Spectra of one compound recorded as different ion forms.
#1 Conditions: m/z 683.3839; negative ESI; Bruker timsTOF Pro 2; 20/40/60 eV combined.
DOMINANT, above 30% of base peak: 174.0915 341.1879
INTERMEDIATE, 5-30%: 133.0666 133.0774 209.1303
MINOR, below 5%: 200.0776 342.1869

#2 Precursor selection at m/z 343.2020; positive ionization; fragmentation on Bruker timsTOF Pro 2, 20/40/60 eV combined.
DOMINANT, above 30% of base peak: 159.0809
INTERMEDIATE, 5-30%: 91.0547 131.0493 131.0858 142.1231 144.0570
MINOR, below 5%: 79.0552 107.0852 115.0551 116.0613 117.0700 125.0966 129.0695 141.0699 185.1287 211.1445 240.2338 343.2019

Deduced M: 342.1956 from 683.3839 as [2M-H]-; 342.1947 from 343.2020 as [M+H]+.
{"formula": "C20H26N2O3", "fragments": "from the [2M-H]- precursor, 341.1879 C20H25N2O3-; 209.1303 C11H17N2O2-; 174.0915 C11H12NO-; 133.0774 C8H9N2-; 133.0666 C9H9O-", "smiles": "Cc1c(C(C)NC(=O)NC2CCCC3OCCC23)oc2ccccc12"}
